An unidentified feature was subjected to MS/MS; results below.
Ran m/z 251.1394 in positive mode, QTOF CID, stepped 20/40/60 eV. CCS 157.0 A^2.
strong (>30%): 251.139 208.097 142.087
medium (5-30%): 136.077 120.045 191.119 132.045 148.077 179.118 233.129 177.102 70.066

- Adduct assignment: [M+H]+
- What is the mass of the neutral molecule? 250.1317
- Elemental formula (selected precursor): C13H19N2O3+
- Annotate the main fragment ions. 208.097 C11H14NO3+, 142.087 C7H12NO2+, 136.077 C8H10NO+
- So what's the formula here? C13H18N2O3
- Structural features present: amide, phenol, methoxy, aniline nitrogen, benzene ring, piperazine
- Title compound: 1-[4-(2-hydroxyphenyl)piperazin-1-yl]-2-methoxyethan-1-one
- Suggested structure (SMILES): COCC(=O)N1CCN(c2ccccc2O)CC1
